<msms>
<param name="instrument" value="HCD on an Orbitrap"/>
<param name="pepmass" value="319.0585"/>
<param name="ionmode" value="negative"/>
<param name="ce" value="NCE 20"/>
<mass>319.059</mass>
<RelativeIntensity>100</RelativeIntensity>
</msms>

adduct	[M-H]-
neutral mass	320.0660
candidate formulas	C23H12S (-0.6 ppm), C17H11F3O3 (-0.8 ppm), C12H12ClF3N4O (+1.9 ppm), C10H17ClF3N2O2P (-3.3 ppm), C13H21O3PS2 (-3.7 ppm); 44 CHNOPSFCl formulas within 5 ppm
formula	C17H11F3O3
